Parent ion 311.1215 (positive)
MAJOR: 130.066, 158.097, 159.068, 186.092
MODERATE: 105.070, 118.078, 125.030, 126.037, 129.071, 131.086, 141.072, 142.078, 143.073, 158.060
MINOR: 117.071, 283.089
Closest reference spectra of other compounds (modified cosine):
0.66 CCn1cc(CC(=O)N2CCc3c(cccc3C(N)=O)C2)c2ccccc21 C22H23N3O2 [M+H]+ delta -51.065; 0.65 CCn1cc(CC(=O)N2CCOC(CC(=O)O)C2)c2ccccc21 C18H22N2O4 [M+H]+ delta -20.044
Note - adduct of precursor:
[M+H-H2O]+
Possible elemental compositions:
C18H20N2O2S (+0.7 ppm), C18H17F5 (-0.8 ppm), C12H26Cl2N4S (-2.2 ppm), C10H16F4N6O2 (-7.0 ppm), C15H21ClF4O (+9.4 ppm); 59 CHNOPSFCl formulas within 10 ppm
MolecularFormula:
C18H20N2O2S
Peak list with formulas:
186.092 C12H12NO+; 158.097 C11H12N+; 130.066 C9H8N+
Which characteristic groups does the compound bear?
amide; benzene ring; pyridine
Connectivity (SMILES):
Cc1ccc(S(=O)CC(=O)NC2(c3ccccc3)CCC2)nc1
Which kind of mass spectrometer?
Bruker timsTOF Pro 2
Energy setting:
40 eV
Collision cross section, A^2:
169.2
